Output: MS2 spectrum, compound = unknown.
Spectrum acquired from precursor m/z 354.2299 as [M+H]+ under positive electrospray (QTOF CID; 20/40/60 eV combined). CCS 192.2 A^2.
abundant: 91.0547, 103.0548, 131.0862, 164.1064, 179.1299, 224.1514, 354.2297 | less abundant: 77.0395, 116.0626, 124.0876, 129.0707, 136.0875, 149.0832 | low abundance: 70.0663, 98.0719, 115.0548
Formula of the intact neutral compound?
C20H27N5O
Structure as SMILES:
Cc1cc(N2CCN(CC(=O)NC3(c4ccccc4)CCC3)CC2)n[nH]1
